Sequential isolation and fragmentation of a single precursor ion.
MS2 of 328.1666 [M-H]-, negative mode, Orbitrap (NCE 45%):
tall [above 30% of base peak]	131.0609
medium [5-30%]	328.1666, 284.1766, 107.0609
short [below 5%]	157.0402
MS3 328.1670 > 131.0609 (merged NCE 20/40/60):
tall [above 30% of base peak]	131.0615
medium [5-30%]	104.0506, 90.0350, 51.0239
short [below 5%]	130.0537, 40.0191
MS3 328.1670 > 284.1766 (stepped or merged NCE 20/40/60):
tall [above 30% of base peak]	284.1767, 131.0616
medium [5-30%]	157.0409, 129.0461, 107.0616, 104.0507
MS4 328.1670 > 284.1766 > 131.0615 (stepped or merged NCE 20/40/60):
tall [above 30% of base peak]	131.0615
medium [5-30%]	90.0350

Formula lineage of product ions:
C18H22N3O3- -(C10H15NO3)-> C8H7N2-
C18H22N3O3- -(CO2)-> C17H22N3O- -(C9H15NO)-> C8H7N2-
Question: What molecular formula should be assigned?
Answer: C18H23N3O3
Question: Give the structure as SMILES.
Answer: Cc1cccc2nc(C(=O)N3CCCC(C(C)(C)C(=O)O)C3)cn12
